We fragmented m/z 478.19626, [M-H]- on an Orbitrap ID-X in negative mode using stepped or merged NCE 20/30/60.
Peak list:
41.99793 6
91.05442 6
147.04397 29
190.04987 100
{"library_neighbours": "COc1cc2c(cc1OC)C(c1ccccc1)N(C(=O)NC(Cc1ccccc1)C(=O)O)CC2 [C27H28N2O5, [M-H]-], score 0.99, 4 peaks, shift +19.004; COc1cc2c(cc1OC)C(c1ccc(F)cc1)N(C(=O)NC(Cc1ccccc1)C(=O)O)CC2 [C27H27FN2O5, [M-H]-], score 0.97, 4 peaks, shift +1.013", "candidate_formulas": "C16H39Cl2N7OS2 (+0.2 ppm), C21H38ClN3O3S2 (-1.6 ppm), C27H27F2N3O3 (+3.1 ppm), C23H26FN9S (+4.1 ppm); 117 CHNOPSFCl formulas within 5 ppm", "formula": "C27H27F2N3O3", "smiles": "O=C(O)C(Cc1ccccc1)NC(=O)N1CCN(C(c2ccc(F)cc2)c2ccc(F)cc2)CC1"}
